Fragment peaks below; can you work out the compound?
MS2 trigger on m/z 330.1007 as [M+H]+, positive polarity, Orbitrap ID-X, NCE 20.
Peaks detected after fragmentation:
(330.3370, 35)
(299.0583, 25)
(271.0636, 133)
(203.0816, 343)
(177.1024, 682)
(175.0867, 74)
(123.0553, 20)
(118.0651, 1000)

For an [M+H]+ ion, the uncharged species has mass 330.1007 - 1.0073 = 329.0934 Da.
5 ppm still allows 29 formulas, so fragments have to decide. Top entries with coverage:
C12H13F2N5O4 -0.4 ppm, 100%
C17H16ClN3O2 +1.0 ppm, 100%
C12H17Cl2N7 +3.6 ppm, 100%
Tied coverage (C17H16ClN3O2 / C12H17Cl2N7). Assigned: C17H16ClN3O2 | +1.0 ppm | RDBE 11
Assigned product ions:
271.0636 C15H12ClN2O+, loss of C2H5NO
203.0816 C11H11N2O2+, loss of C6H6ClN
177.1024 C10H13N2O+, loss of C7H4ClNO
175.0867 C10H11N2O+, loss of C7H6ClNO
118.0651 C8H8N+, loss of C9H9ClN2O2
Which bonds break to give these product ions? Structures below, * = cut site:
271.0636 *C1Cc2ccccc2N1C(=O)Nc1ccccc1Cl
203.0816 *C(=O)N1c2ccccc2CC1C(=O)NC
177.1024 *N1c2ccccc2CC1C(=O)NC
175.0867 *N1c2ccccc2CC1C(=O)NC
These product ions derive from CNC(=O)C1Cc2ccccc2N1C(=O)Nc1ccccc1Cl, molecular formula C17H16ClN3O2.
